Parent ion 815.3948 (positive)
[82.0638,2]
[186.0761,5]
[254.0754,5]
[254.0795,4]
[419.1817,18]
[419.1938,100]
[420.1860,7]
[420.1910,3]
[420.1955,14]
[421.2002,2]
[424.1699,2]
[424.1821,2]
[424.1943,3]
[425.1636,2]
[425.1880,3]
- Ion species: [2M+Na]+
- Deduce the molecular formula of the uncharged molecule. C19H24N8O2
- What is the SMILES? C(C)Nc1cnc(-c2noc(C3CCc4nnn(C5CCOCC5)c4C3)n2)cn1
- Which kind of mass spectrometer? Bruker timsTOF Pro 2
- CE: 60 eV
- CCS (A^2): 283.0
